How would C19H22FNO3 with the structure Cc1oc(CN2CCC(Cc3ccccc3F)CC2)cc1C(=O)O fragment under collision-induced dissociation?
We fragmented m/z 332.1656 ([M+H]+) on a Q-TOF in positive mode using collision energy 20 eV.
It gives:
over 30%: 139.039, 194.134 | 5 to 30%: 332.166 | up to 5%: 121.029, 192.119
Ion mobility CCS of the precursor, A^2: 186.7
